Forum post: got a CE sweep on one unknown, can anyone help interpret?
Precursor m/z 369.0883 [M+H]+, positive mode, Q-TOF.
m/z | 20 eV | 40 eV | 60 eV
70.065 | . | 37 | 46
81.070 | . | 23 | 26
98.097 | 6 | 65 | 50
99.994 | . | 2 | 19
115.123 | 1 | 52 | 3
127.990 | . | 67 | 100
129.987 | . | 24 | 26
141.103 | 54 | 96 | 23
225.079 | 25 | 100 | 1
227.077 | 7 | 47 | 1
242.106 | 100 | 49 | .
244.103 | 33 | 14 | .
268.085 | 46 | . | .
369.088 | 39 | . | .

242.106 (C11H17ClN3O+) rules the low-energy spectrum, and 127.990 (C5H3ClNO+) rules the high-energy one.
FRAGMENTS	268.085 C12H15ClN3O2+; 242.106 C11H17ClN3O+; 225.079 C11H14ClN2O+; 141.103 C7H13N2O+; 127.990 C5H3ClNO+; 115.123 C6H15N2+; 99.994 C4H3ClN+; 98.097 C6H12N+
FORMULA	C16H18Cl2N4O2
SMILES	O=C(NCCC1CCCN1C(=O)c1cc(Cl)c[nH]1)c1cc(Cl)c[nH]1
